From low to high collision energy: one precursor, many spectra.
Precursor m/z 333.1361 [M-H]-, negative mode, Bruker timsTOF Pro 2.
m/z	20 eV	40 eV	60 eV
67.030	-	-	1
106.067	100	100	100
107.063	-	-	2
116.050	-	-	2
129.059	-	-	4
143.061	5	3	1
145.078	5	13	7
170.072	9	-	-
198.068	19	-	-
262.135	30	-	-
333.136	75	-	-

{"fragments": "198.068 C11H8N3O-, 145.078 C9H9N2-, 106.067 C7H8N-", "formula": "C19H18N4O2", "smiles": "c1(-n2cccn2)cccc(CNC(=O)C(=O)Nc2cccc(C)c2)c1"}
